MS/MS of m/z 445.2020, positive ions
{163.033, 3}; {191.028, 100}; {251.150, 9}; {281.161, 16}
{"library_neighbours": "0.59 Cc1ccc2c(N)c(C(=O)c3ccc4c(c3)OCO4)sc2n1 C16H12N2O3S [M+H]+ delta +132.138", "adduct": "[M+H]+", "candidate_formulas": "C16H31F2N4O6P (-0.5 ppm), C21H28N6O3S (+0.8 ppm), C17H32F3N4O2PS (+2.6 ppm), C15H30F2N6O5S (-4.3 ppm), C19H25FN10S (-4.8 ppm); 87 CHNOPSFCl formulas within 5 ppm", "formula": "C21H28N6O3S", "smiles": "CCn1c(C2CCN(C(=O)c3sc(-n4cccc4)nc3C)CC2)nn(CCOC)c1=O", "instrument": "Orbitrap ID-X", "collision_energy": "30% (normalized)"}
